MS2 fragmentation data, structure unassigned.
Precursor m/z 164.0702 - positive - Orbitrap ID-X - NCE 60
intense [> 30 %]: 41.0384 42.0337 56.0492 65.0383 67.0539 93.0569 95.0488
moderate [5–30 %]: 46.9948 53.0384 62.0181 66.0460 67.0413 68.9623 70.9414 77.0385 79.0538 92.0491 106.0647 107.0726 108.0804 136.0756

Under [M+H-H2O]+, neutral M equals 164.0702 + 17.0033 = 181.0735 Da.
At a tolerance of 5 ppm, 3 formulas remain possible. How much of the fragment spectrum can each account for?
C9H11NO3 -2.2 ppm, 90%
C4H12ClN5O +2.5 ppm, 32%
The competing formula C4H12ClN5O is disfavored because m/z 93.0569, explained by C9H11NO3 as C6H7N+, is not a subformula ion of it.
Fragment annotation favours C9H11NO3, with a -2.2 ppm error and RDBE of 5.
Key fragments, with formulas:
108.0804 C7H10N+, loss of C2O2
107.0726 C7H9N+, loss of C2HO2
93.0569 C6H7N+, loss of C3H3O2
67.0539 C5H7+, loss of C4H3NO2
41.0384 C3H5+, loss of C6H5NO2
For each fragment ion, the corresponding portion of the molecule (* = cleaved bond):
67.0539 *CCC(C)C*
With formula C9H11NO3, the structure that explains the spectrum is C1c2c(C(=O)O)noc2CCC1C.
